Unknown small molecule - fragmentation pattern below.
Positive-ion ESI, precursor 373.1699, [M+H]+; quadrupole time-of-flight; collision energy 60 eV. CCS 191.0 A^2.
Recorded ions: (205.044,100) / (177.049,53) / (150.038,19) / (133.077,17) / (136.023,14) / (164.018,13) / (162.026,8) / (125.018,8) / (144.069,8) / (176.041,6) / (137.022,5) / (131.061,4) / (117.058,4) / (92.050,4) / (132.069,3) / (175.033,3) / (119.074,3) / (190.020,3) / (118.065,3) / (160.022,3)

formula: C19H24N4O2S
groups: amide; lactam; piperidine; thiazole
smiles: Cc1cc(C(=O)N2CCC3(CCN(C)C3=O)CC2)c(C)n1-c1nccs1
